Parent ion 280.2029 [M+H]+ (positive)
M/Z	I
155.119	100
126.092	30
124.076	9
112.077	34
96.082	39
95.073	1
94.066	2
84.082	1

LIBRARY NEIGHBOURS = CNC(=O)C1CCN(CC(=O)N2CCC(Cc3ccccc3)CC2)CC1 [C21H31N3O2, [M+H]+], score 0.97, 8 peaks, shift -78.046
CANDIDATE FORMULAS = C12H26FN3O3 (-0.7 ppm), C15H25N3O2 (+3.4 ppm), C10H26ClN7 (+6.5 ppm); 9 CHNOPSFCl formulas within 10 ppm
FORMULA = C15H25N3O2
SMILES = C=CCN(CC=C)C(=O)CN1CCC(C(=O)NC)CC1
INSTRUMENT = Bruker timsTOF Pro 2
COLLISION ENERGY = 40 eV
CCS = 168.9
